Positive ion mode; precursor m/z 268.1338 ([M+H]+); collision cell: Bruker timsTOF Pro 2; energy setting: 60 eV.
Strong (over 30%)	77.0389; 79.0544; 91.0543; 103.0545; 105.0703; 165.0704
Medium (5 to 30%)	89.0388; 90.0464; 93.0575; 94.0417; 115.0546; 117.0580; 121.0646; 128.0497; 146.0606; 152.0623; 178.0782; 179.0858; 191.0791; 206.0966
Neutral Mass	267.1259
Formula	C17H17NO2
Groups	amide; methoxy; benzene ring
Smiles	COc1cccc(CNC(=O)C2Cc3ccccc32)c1
